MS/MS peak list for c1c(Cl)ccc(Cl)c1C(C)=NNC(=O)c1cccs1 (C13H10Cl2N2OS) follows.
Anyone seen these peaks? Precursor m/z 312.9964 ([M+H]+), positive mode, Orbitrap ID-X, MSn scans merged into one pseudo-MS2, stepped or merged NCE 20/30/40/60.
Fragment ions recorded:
mz,intensity,formula
312.9965,20,C13H11Cl2N2OS+
228.9930,13,C9H7Cl2N2O+
185.9870,100,C8H6Cl2N+
172.9666,39,
162.9710,7,
108.9838,42,C6H2Cl+
86.9631,11,
74.0150,9,C6H2+
